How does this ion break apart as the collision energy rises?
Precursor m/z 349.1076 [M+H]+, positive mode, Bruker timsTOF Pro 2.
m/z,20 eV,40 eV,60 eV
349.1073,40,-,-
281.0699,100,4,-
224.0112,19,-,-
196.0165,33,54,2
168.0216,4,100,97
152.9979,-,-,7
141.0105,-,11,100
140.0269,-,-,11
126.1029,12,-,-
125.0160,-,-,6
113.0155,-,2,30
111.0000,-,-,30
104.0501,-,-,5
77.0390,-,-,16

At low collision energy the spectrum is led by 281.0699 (C13H14ClN2O3+); at high energy, 141.0105 (C7H6ClO+) takes over.
Q: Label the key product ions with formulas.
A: 281.0699 C13H14ClN2O3+; 224.0112 C10H7ClNO3+; 196.0165 C9H7ClNO2+; 168.0216 C8H7ClNO+; 141.0105 C7H6ClO+; 140.0269 C7H7ClN+; 126.1029 C6H12N3+; 113.0155 C6H6Cl+
Q: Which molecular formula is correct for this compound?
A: C16H17ClN4O3
Q: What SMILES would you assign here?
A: CC(Cn1cccn1)NC(=O)CN1C(=O)COc2ccc(Cl)cc21
